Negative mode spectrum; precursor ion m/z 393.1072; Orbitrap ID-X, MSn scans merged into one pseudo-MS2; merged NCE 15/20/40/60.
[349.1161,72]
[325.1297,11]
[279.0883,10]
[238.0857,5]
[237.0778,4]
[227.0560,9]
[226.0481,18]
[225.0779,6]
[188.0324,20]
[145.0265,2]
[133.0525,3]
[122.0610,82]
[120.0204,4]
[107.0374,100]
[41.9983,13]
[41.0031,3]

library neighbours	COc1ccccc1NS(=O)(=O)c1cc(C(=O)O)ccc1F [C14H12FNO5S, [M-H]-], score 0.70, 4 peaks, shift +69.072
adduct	[M-H]-
formula	C19H17F3N2O4
precursor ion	C19H16F3N2O4-
fragments	349.1161 C18H16F3N2O2-, 122.0610 C7H8NO-, 107.0374 C6H5NO-
diagnostic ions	41.9983 = cyanate
groups	amide, methoxy, carbamate, benzene ring, trifluoromethyl
smiles	COc1ccc(N2CC(CNC(=O)c3cccc(C(F)(F)F)c3)OC2=O)cc1
